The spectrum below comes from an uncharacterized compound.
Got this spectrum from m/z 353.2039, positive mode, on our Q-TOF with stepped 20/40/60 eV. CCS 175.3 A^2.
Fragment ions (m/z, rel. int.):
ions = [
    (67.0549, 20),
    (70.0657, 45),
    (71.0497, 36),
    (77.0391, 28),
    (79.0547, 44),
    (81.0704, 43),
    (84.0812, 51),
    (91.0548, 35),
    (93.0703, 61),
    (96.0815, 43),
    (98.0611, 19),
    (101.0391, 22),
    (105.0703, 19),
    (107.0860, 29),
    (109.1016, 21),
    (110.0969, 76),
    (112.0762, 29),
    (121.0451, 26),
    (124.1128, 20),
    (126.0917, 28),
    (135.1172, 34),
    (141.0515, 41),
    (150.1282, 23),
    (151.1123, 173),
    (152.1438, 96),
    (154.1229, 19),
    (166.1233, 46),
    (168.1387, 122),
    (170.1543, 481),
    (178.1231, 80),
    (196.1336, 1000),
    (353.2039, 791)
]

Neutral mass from [M+H]+: 353.2039 - 1.0073 = 352.1966 Da.
Within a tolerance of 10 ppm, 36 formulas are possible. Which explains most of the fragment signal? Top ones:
C19H26F2N2O2 +1.1 ppm, 99%
C14H24N8O3 -1.5 ppm, 96%
C18H28N2O5 -9.1 ppm, 96%
C17H28N4O2S +9.4 ppm, 96%
Note: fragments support C19H26F2N2O2 best. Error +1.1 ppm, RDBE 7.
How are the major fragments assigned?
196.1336 C11H18NO2+, loss of C8H9F2N
170.1543 C10H20NO+, loss of C9H7F2NO
168.1387 C10H18NO+, loss of C9H9F2NO
152.1438 C10H18N+, loss of C9H9F2NO2
151.1123 C10H15O+, loss of C9H12F2N2O
Candidate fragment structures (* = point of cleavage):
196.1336 *C(=O)N1CCCC(C2CCCCO2)C1
170.1543 *N1CCCC(C2CCCCO2)C1
168.1387 *N1CCCC(C2CCCCO2)C1
151.1123 *CCCC(C*)C1CCCCO1
Solution: N-[2-(2,5-difluorophenyl)ethyl]-3-(oxan-2-yl)piperidine-1-carboxamide (C19H26F2N2O2), SMILES O=C(NCCc1cc(F)ccc1F)N1CCCC(C2CCCCO2)C1.
